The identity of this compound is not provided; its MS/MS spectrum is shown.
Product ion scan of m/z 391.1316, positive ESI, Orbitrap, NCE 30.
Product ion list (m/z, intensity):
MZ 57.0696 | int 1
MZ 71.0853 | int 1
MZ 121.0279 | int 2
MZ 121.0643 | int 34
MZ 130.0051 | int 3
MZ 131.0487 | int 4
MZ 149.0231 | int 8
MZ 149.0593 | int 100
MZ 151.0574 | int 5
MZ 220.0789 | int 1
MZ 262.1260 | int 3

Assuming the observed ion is [M+H]+, M is 391.1316 - 1.0073 = 390.1243 Da.
Of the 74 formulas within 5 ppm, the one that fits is C19H22N2O5S (-1.6 ppm, RDBE 10).
Fragment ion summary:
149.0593 C9H9O2+, loss of C10H14N2O3S
131.0487 C9H7O+, loss of C10H16N2O4S
121.0643 C8H9O+, loss of C11H14N2O4S
Product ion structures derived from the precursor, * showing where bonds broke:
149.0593 *C(=O)c1ccccc1OCC
121.0643 *c1ccccc1OCC
Annotation: CCOc1ccccc1C(=O)Nc1cc(N2CCCS2(=O)=O)ccc1OC, C19H22N2O5S
